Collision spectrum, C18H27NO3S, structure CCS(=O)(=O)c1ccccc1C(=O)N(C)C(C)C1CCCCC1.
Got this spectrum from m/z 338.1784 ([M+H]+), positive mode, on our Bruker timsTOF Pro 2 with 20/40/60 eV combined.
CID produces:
168.9961|100 C7H5O3S+ / 197.0274|97 C9H9O3S+ / 228.0695|38 C10H14NO3S+ / 338.1785|15 C18H28NO3S+ / 104.0259|13 C7H4O+ / 69.0700|7 C5H9+
97.0109|6 C5H5S+ / 170.9931|6 / 199.0244|6 / 111.1171|4 C8H15+ / 113.0059|4 C5H5OS+ / 141.0011|4 C6H5O2S+
121.0288|3 / 151.9931|3 C7H4O2S+ / 76.0307|3 C6H4+ / 230.0675|2 / 85.0107|2
Collision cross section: 176.6
